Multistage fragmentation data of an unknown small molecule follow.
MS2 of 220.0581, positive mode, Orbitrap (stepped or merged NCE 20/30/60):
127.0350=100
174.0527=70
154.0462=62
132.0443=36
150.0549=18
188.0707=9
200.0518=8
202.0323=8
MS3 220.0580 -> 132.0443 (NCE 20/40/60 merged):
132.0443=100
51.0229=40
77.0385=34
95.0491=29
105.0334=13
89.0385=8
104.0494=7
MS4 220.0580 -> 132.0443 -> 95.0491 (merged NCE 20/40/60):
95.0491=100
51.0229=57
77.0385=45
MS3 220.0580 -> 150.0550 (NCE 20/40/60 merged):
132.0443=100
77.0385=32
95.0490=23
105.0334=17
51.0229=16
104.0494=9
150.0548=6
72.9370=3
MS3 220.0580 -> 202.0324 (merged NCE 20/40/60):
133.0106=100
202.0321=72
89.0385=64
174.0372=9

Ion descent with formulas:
C9H9F3NO2+ -(CH3F3O)-> C8H6NO+
C9H9F3NO2+ -(CHF3)-> C8H8NO2+
adduct: [M+H]+
formula: C9H8F3NO2
smiles: O=C(O)CNc1ccccc1C(F)(F)F
